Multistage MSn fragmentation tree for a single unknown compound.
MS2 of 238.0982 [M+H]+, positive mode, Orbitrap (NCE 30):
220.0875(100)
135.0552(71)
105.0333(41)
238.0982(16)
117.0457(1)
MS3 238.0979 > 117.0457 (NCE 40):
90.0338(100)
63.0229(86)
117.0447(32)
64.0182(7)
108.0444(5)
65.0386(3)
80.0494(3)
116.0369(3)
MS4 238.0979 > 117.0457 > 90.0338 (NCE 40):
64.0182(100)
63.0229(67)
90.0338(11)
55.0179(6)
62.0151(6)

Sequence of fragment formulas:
C14H12N3O+ -(C7H7NO)-> C7H5N2+ -(CHN)-> C6H4N+
- Suggest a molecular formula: C14H11N3O
- How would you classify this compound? Organoheterocyclic compounds / Pyrrolopyridines
- Which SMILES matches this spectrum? c12cnc(NC(=O)c3ccccc3)cc1cc[nH]2
- Name: OAC1
